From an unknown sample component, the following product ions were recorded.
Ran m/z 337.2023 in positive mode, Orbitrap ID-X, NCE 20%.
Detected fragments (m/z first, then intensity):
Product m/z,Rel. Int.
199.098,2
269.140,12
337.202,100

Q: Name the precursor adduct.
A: [M+H]+
Q: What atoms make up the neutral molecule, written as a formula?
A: C20H24N4O
Q: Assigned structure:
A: n1c(-c2cc3ccc(C)cc3nc2NC2CCCC2)noc1CCC
